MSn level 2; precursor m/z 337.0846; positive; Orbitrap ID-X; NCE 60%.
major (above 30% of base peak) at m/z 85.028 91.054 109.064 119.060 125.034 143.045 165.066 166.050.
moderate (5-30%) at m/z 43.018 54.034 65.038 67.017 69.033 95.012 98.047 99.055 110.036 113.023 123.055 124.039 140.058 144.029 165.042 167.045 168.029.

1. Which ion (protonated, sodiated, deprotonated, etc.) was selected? [M+H]+
2. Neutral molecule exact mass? 336.0780
3. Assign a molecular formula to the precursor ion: C15H17N2O5S+
4. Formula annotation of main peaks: 166.050 C8H8NO3+, 165.066 C8H9N2O2+, 140.058 C6H8N2O2+, 124.039 C6H6NO2+, 109.064 C7H9O+, 91.054 C7H7+, 65.038 C5H5+, 43.018 C2H3O+
5. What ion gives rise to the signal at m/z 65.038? C5H5+
6. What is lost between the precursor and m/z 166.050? C7H9NO2S
7. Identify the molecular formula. C15H16N2O5S
8. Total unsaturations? 9
9. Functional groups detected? ketone, aniline nitrogen, sulfonamide, benzene ring
10. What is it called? N'-(3-acetyl-4-hydroxy-6-methyl-2H-pyran-2-ylidene)-4-methylbenzenesulfonohydrazide
11. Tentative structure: CC(=O)c1c(NNS(=O)(=O)c2ccc(C)cc2)oc(C)cc1=O
